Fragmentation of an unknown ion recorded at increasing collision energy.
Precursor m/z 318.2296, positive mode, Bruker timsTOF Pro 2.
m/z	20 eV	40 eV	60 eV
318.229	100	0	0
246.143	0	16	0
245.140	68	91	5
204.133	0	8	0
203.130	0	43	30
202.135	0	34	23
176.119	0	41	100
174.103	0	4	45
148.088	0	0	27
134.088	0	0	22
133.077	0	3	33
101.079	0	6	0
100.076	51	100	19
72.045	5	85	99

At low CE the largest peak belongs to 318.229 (C17H28N5O+); by high CE, 176.119 (C10H14N3+) is largest.
Adduct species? [M+H]+. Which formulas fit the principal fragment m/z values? 245.140 C13H17N4O+; 203.130 C11H15N4+; 202.135 C12H16N3+; 176.119 C10H14N3+; 174.103 C10H12N3+; 148.088 C8H10N3+; 133.077 C8H9N2+; 100.076 C5H10NO+. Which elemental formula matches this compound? C17H27N5O. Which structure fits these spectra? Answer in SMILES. CCN(CC)C(=O)N1CCN(c2ncc3c(n2)CCCC3)CC1. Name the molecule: N,N-diethyl-4-(5,6,7,8-tetrahydroquinazolin-2-yl)piperazine-1-carboxamide.
